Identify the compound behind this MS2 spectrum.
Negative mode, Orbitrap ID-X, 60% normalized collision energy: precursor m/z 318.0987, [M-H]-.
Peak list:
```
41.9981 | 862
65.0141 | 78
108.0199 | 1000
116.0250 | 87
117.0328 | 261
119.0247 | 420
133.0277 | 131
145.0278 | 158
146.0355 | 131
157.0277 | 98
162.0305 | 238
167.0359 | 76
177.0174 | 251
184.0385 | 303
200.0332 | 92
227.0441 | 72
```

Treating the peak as [M-H]- leaves a neutral of 318.0987 + 1.0073 = 319.1060 Da.
At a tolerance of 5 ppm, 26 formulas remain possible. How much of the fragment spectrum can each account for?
C9H17N7O4S -0.9 ppm, 85%
C12H13F4N5O +1.1 ppm, 83%
C17H13N5O2 -3.0 ppm, 94%
C9H15ClFN9O -3.9 ppm, 87%
C10H18N5O5P +4.5 ppm, 85%
The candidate C17H13N5O2 wins on explained fragment intensity; error -3.0 ppm, RDBE 14.
Fragment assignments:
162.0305 C7H4N3O2-, loss of C10H8N2
146.0355 C7H4N3O-, loss of C10H8N2O
145.0278 C7H3N3O-, loss of C10H9N2O
117.0328 C6H3N3-, loss of C11H9N2O2
41.9981 CNO-, loss of C16H12N4O; cyanate
Q: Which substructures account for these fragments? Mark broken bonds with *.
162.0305 *Oc1nc(=O)c2ccncc2[nH]1
146.0355 *c1nc(=O)c2ccncc2[nH]1
145.0278 *c1nc(=O)c2ccncc2[nH]1
Name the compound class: Organic oxygen compounds > Organooxygen compounds > Ethers
Structure: O=c1nc(Oc2cnn(Cc3ccccc3)c2)[nH]c2cnccc12 (C17H13N5O2).
